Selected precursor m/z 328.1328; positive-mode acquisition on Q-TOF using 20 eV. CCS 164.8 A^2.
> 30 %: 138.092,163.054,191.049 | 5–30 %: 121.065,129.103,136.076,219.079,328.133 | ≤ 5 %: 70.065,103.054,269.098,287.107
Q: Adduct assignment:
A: [M+H]+
Q: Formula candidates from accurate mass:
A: C14H21N3O4S (+0.8 ppm), C12H26NO5PS (-4.3 ppm), C14H24ClF2NOS (+6.1 ppm), C11H23Cl2N5O2 (+8.1 ppm); 50 CHNOPSFCl formulas within 10 ppm
Q: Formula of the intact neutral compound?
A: C14H21N3O4S
Q: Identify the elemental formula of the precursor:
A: C14H22N3O4S+
Q: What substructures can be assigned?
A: amide, sulfonamide, pyrrolidine, furan
Q: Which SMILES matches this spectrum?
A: CNC(=O)C1CCCN1S(=O)(=O)N1CCCC1c1ccco1
